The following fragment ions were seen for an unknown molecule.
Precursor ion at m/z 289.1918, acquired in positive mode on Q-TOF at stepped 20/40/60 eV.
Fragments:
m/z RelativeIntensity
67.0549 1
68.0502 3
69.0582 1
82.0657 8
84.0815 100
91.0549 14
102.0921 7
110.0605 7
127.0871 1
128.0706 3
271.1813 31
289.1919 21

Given [M+H]+, one obtains M = 289.1918 - 1.0073 = 288.1845 Da.
We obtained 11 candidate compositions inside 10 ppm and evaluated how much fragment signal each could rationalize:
C14H25FN2O3 -1.4 ppm, 92%
C17H24N2O2 +2.6 ppm, 100%
C10H21FN8O +7.9 ppm, 98%
C14H28N2O2S -9.1 ppm, 74%
The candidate C17H24N2O2 wins on explained fragment intensity; error +2.6 ppm, RDBE 7.
Major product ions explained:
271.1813 C17H23N2O+, loss of water (H2O)
110.0605 C6H8NO+, loss of C11H17NO
91.0549 C7H7+, loss of C10H18N2O2; benzyl/tropylium
84.0815 C5H10N+, loss of C12H15NO2
82.0657 C5H8N+, loss of C12H17NO2
The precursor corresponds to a C17H24N2O2 species with structure c1ccccc1C1CC(CNC(=O)N2CCC(C)(O)C2)C1.
